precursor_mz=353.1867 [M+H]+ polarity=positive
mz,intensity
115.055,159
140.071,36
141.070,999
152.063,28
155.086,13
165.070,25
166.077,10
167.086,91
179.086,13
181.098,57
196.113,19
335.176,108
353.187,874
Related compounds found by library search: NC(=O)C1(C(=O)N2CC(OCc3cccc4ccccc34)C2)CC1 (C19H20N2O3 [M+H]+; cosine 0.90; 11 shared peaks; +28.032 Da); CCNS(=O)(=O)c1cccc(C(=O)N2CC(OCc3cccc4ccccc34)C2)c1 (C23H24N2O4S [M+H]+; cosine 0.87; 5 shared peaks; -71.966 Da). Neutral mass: 352.1787. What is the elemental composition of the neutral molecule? C21H24N2O3. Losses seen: H2O (water) to 335.176. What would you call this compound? 1-{3-[5-(methoxymethyl)-1,2-oxazol-3-yl]azetidin-1-yl}-3-(naphthalen-2-yl)propan-2-ol. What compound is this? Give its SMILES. COCc1cc(C2CN(CC(O)Cc3ccc4ccccc4c3)C2)no1. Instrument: Bruker timsTOF Pro 2. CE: stepped 20/40/60 eV. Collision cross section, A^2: 190.5.
